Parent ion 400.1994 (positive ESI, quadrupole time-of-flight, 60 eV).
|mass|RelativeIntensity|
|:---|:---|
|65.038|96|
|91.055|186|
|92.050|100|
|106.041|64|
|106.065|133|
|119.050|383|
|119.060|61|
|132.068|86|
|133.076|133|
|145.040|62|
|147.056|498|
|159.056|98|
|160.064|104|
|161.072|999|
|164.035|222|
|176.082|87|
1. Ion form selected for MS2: [M+H]+
2. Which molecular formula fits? C20H25N5O4
3. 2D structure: Cc1cccc(C(=O)NCC2CCn3ncc(C(=O)NC(C)C)c3C2)c1[N+](=O)[O-]
